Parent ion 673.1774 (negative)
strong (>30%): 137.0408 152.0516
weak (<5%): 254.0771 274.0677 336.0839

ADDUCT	[2M-H]-
FORMULA	C17H14F3NO3
PRECURSOR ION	C34H27F6N2O6-
FRAGMENTS	152.0516 C8H7FNO-, 137.0408 C8H6FO-
GROUPS	carboxylic acid; amide; benzene ring; aryl fluoride
NAME	3-(2,4-difluorophenyl)-3-[(3-fluoro-5-methylphenyl)formamido]propanoic acid
SMILES	Cc1cc(F)cc(C(=O)NC(CC(=O)O)c2ccc(F)cc2F)c1
INSTRUMENT	Bruker timsTOF Pro 2
COLLISION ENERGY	60 eV
CCS	254.0
